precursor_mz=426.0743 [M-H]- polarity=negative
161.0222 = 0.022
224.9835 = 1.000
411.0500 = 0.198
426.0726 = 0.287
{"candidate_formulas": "C18H16F3N3O4S (+0.5 ppm), C21H18FN3O2S2 (-2.0 ppm), C12H17F3N7O3PS (+2.9 ppm), C12H19Cl2F4N5O3 (+3.4 ppm), C23H16F3NO2S (-8.9 ppm); 260 CHNOPSFCl formulas within 10 ppm", "formula": "C18H16F3N3O4S", "fragments": "411.0500 C17H12F3N3O4S-; 224.9835 C7H4F3O3S-", "neutral_losses": "CH3 (a methyl radical) to 411.0500", "name": "N-(1,5-dimethyl-3-oxo-2-phenyl-2,3-dihydro-1H-pyrazol-4-yl)-4-(trifluoromethoxy)benzene-1-sulfonamide", "smiles": "Cc1c(NS(=O)(=O)c2ccc(OC(F)(F)F)cc2)c(=O)n(-c2ccccc2)n1C", "instrument": "Bruker timsTOF Pro 2", "collision_energy": "20 eV", "ccs": "194.5"}
